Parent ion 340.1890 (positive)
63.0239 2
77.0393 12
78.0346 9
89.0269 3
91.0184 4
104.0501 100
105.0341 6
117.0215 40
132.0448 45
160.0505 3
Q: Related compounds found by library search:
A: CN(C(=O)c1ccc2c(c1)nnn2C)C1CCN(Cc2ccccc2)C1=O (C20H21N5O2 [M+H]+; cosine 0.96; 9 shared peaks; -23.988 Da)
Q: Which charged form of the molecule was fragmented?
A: [M+H]+
Q: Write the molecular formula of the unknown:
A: C17H21N7O
Q: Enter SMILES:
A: CCn1cnnc1C1CCN(C(=O)c2ccc3c(c2)nnn3C)CC1
Q: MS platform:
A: Bruker timsTOF Pro 2
Q: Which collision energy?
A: 60 eV
Q: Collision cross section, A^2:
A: 185.2
